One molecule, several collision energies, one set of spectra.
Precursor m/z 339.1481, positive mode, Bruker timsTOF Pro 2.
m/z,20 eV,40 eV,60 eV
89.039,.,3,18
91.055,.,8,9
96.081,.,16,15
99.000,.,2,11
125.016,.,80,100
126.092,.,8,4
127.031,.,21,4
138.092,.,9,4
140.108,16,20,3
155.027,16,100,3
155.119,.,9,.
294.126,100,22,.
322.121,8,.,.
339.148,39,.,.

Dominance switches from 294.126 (C16H21ClNO2+) to 125.016 (C7H6Cl+) across the collision energy range.
Determine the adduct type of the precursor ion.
[M+H]+
Which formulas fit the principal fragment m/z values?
294.126 C16H21ClNO2+; 155.027 C8H8ClO+; 140.108 C8H14NO+; 127.031 C7H8Cl+; 125.016 C7H6Cl+; 99.000 C5H4Cl+; 96.081 C6H10N+; 89.039 C7H5+
Based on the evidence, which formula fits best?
C17H23ClN2O3
Any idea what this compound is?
3-{1-[2-(3-chloro-2-methylphenoxy)acetyl]piperidin-3-yl}propanamide
Can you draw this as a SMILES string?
N1(C(=O)COc2cccc(Cl)c2C)CCCC(CCC(N)=O)C1
